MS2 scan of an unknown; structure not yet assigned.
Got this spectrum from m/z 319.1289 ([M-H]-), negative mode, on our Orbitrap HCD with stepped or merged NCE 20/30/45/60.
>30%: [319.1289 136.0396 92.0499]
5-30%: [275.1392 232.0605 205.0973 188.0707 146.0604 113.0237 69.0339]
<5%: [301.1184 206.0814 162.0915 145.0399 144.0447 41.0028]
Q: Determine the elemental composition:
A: C16H20N2O5
Q: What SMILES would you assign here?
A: O=C(O)CCCC(=O)Nc1ccccc1C(=O)N1CCOCC1
